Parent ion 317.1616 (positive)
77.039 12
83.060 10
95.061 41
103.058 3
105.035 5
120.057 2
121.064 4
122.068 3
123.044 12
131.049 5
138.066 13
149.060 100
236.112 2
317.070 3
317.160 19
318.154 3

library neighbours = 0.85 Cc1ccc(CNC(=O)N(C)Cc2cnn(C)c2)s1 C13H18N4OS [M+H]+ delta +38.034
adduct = [M+H]+
candidate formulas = C16H20N4O3 (+2.5 ppm), C14H17FN8 (-5.4 ppm), C13H26F2O4S (+7.4 ppm); 36 CHNOPSFCl formulas within 10 ppm
formula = C16H20N4O3
fragments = 149.060 C9H9O2+, 138.066 C6H8N3O+, 123.044 C7H7O2+, 95.061 C5H7N2+, 77.039 C6H5+
diagnostic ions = 77.039 = phenyl
smiles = CN(Cc1cnn(C)c1)C(=O)NCc1ccc2c(c1)OCCO2
instrument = Bruker timsTOF Pro 2
collision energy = stepped 20/40/60 eV
ccs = 173.2
